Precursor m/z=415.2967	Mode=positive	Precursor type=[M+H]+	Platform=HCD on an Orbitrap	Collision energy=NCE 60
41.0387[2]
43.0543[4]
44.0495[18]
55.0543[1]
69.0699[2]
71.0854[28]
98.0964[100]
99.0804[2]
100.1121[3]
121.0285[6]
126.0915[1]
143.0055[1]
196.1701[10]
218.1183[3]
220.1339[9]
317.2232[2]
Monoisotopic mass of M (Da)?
414.2882
Precursor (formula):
C25H39N2O3+
Which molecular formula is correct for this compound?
C25H38N2O3
Connectivity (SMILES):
CCC(CC)C(=O)N1CCCC(COc2ccc(C(=O)N3CCC(C)CC3)cc2)C1
Name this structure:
2-ETHYL-1-(3-{[4-(4-METHYLPIPERIDINE-1-CARBONYL)PHENOXY]METHYL}PIPERIDIN-1-YL)BUTAN-1-ONE
